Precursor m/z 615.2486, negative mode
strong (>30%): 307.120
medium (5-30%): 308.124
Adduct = [2M-H]-
Formula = C17H16N4O2
Fragments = 307.120 C17H15N4O2-
Instrument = Bruker timsTOF Pro 2
Collision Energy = 20 eV
Ccs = 234.8
